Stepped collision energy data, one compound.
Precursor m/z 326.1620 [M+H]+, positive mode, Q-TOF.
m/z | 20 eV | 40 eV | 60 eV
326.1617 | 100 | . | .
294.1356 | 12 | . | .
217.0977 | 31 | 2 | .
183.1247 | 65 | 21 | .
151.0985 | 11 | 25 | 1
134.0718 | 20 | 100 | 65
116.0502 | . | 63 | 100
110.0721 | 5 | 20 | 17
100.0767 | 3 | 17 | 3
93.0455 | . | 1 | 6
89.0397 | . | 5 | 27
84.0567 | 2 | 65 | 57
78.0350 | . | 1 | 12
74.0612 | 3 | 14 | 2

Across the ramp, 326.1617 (C17H20N5O2+) is the base peak at the low end and 116.0502 (C8H6N+) at the high end.
fragments	294.1356 C16H16N5O+, 217.0977 C12H13N2O2+, 183.1247 C8H15N4O+, 151.0985 C7H11N4+, 134.0718 C7H8N3+, 116.0502 C8H6N+, 110.0721 C5H8N3+, 100.0767 C5H10NO+
formula	C17H19N5O2
smiles	COC1CC(c2nc(C)n[nH]2)N(C(=O)Cc2ccc(C#N)cc2)C1
